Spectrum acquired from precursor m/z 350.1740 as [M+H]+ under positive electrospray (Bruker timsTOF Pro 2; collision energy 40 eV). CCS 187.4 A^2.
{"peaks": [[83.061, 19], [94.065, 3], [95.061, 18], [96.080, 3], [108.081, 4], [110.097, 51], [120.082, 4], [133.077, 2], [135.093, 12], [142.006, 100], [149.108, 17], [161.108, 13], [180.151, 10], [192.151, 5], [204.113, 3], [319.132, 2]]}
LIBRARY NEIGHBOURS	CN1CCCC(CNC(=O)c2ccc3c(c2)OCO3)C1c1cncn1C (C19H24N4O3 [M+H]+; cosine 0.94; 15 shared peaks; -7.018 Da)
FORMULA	C17H24ClN5O
FRAGMENTS	180.151 C10H18N3+, 161.108 C10H13N2+, 149.108 C9H13N2+, 142.006 C6H5ClNO+, 110.097 C7H12N+, 108.081 C7H10N+, 95.061 C5H7N2+, 83.061 C4H7N2+
SMILES	CN1CCCC(CNC(=O)c2cc(Cl)cn2C)C1c1cncn1C
